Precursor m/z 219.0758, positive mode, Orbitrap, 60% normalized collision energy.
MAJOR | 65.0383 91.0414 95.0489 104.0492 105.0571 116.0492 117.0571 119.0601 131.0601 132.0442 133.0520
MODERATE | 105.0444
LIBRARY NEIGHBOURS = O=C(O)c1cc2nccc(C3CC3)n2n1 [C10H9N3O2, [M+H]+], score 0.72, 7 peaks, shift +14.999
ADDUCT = [M+H]+
CANDIDATE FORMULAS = C7H14F3O2P (+0.8 ppm), C6H11ClN6O (+1.1 ppm), C9H12F2N2S (-1.8 ppm), C11H10N2O3 (-2.8 ppm), C6H10F4N2O2 (+3.1 ppm); 6 CHNOPSFCl formulas within 5 ppm
FORMULA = C11H10N2O3
SMILES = COc1c(C(=O)O)cnn1-c1ccccc1
